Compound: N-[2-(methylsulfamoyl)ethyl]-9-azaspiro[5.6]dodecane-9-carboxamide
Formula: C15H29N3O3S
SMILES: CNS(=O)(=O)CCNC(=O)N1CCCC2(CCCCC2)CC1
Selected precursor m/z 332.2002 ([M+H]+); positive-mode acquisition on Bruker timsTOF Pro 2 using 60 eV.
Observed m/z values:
BIG PEAKS (over 30%): 109.1017 [C8H13+]	95.0861 [C7H11+]	93.0705 [C7H9+]	81.0704 [C6H9+]	79.0546 [C6H7+]	67.0548 [C5H7+]
MID-SIZE PEAKS (5 to 30%): 98.0605 [C5H8NO+]	84.0813 [C5H10N+]
CCS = 263.3
